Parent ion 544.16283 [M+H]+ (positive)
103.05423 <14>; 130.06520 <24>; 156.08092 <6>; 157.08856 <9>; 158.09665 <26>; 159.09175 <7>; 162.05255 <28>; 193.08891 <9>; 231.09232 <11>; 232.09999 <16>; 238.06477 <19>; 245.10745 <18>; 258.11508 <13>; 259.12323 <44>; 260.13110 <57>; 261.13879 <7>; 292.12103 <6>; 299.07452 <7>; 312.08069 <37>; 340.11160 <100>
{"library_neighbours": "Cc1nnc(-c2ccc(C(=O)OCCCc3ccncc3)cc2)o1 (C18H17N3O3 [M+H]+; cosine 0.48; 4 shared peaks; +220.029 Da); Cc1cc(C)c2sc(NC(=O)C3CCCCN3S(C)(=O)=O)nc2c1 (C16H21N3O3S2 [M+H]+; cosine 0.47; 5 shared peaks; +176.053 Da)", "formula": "C26H24F3N5O3S", "fragments": "340.11160 C18H18N3O2S+, 238.06477 C10H12N3O2S+, 162.05255 C7H7F3N+", "rdbe": "16", "groups": "sulfonamide, urea, benzene ring, pyrazole, trifluoromethyl", "name": "PTUPB", "smiles": "NS(=O)(=O)c1ccc(-n2nc(CCCNC(=O)Nc3ccc(C(F)(F)F)cc3)cc2-c2ccccc2)cc1", "instrument": "Orbitrap ID-X", "collision_energy": "60% (normalized)"}
